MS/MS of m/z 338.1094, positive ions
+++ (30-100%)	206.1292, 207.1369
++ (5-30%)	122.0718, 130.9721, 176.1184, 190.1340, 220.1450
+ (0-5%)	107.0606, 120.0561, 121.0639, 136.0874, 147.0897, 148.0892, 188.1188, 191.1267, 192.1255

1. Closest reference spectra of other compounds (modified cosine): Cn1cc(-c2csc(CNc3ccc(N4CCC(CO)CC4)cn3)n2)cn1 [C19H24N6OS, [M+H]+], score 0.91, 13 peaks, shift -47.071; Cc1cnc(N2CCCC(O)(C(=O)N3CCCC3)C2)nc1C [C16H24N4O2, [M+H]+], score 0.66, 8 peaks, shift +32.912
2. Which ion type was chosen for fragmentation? [M+H]+
3. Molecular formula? C16H20ClN3OS
4. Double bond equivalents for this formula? 8
5. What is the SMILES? OCC1CCN(c2ccc(NCc3sccc3Cl)nc2)CC1
6. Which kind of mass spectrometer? Bruker timsTOF Pro 2
7. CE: 40 eV
8. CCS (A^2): 182.3
